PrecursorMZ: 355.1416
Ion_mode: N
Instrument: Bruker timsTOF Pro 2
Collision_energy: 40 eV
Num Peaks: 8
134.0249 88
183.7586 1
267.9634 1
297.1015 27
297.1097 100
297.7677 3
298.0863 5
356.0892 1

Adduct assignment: [M-H]-. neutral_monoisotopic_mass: 356.1485. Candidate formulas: C18H20N4O4 (+1.2 ppm), C12H29N4O2PS2 (+5.4 ppm), C9H19F3N10S (+6.1 ppm), C14H26ClFN2O5 (-7.2 ppm); 71 CHNOPSFCl formulas within 10 ppm. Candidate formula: C18H20N4O4. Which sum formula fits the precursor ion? C18H19N4O4-. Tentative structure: C1CN(c2cncc(C(=O)Nc3ccc(OCC(N)=O)cc3)c2)CCO1.
